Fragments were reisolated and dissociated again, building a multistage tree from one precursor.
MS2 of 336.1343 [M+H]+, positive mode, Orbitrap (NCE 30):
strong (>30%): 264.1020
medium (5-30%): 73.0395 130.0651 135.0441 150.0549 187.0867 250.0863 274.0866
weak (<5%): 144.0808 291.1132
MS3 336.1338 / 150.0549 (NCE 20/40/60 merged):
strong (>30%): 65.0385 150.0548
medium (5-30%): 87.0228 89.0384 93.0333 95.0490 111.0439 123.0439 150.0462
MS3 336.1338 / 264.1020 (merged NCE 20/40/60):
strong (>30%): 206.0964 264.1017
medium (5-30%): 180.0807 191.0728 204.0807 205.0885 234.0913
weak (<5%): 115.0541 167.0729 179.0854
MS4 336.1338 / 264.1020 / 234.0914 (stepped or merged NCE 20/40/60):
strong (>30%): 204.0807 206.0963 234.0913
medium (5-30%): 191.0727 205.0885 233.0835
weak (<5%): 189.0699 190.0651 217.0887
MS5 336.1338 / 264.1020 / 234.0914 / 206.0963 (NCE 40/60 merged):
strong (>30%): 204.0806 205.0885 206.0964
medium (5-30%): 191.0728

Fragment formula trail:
C19H18N3O3+, minus C11H10N2O gives C8H8NO2+
C19H18N3O3+, minus C2H4N2O gives C17H14NO2+, minus CH2O gives C16H12NO+, minus CO gives C15H12N+
Which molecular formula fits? C19H17N3O3. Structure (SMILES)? c1(C2NC(C(N)=O)Cc3c2[nH]c2ccccc32)ccc2c(c1)OCO2.
